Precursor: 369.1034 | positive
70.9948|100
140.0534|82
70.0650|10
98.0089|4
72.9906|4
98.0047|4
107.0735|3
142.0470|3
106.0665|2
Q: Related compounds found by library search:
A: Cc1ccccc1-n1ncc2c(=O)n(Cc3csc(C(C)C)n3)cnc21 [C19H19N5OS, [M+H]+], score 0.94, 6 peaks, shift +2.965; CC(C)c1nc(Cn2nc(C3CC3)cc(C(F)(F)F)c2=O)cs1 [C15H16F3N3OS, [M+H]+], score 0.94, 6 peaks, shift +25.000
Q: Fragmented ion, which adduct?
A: [M+H]+
Q: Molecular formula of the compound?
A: C15H20N4O3S2
Q: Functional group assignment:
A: sulfonamide, thiazole, pyrimidine
Q: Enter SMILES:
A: CC(C)c1nc(Cn2cnc3c(c2=O)CCN(S(C)(=O)=O)C3)cs1
Q: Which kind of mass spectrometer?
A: Bruker timsTOF Pro 2
Q: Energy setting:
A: 60 eV
Q: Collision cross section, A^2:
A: 184.5
